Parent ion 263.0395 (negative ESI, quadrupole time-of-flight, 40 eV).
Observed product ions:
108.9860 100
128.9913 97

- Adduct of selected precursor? [M-H]-
- Give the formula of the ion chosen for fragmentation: C13H9ClFN2O-
- Annotated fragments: 128.9913 C6H3ClF-
- Which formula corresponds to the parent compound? C13H10ClFN2O
- Unsaturation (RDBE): 9
- Predicted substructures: amide; benzene ring; pyridine; aryl fluoride; aryl chloride
- Any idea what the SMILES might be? Cc1cnccc1NC(=O)c1ccc(Cl)cc1F
